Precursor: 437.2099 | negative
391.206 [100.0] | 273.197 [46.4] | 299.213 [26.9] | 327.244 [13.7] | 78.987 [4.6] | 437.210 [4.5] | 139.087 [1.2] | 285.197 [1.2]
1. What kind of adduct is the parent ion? [M+HCOO]-
2. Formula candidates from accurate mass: C13H31ClF2N6O3 (+0.7 ppm), C21H32N2O3S (-4.2 ppm), C21H30ClFN4 (-6.6 ppm); 63 CHNOPSFCl formulas within 10 ppm
3. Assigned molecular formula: C21H32N2O3S
4. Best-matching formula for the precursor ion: C22H33N2O5S-
5. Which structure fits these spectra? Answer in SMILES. CC(C)(C)c1ccc(C2(NC(=O)CN3CCS(=O)(=O)CC3)CCCC2)cc1
6. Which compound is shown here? N-[1-(4-tert-butylphenyl)cyclopentyl]-2-(1,1-dioxo-1lambda6-thiomorpholin-4-yl)acetamide
7. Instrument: Bruker timsTOF Pro 2
8. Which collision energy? 20/40/60 eV combined
9. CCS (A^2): 206.9
